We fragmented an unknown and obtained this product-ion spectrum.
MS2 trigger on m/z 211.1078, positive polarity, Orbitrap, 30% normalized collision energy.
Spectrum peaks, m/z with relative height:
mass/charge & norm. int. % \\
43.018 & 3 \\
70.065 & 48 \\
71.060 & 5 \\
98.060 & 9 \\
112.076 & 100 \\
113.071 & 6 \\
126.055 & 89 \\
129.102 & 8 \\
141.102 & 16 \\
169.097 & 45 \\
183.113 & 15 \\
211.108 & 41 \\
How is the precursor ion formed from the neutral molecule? [M+H-H2O]+. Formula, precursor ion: C10H15N2O3+. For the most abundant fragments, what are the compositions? 126.055 C6H8NO2+; 112.076 C6H10NO+; 70.065 C4H8N+. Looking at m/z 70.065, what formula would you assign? C4H8N+. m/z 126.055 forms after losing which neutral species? C4H7NO. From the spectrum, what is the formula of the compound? C10H16N2O4. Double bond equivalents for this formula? 4. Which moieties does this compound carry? carboxylic acid; amide; piperazine. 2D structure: CC(=O)N1CCN(C(=O)CCC(=O)O)CC1.
